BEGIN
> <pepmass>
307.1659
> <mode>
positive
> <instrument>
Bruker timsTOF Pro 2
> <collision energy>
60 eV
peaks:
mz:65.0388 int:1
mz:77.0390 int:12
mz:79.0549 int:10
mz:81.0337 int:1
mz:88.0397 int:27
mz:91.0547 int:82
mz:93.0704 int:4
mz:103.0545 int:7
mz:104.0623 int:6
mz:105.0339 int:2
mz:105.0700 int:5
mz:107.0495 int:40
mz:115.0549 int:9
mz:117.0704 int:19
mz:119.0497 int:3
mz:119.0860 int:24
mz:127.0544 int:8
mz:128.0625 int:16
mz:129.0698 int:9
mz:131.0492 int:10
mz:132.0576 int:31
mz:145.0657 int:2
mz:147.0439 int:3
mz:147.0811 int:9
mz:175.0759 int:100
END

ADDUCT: [M+H]+
NEUTRAL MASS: 306.1580
DIAGNOSTIC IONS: 107.0495 = hydroxybenzyl; 91.0547 = benzyl/tropylium; 77.0390 = phenyl
FORMULA: C16H22N2O4
GROUPS: amide, phenol, carbamate, benzene ring
SMILES: CCOC(=O)NCCNC(=O)c1cc2c(cc1O)CCCC2
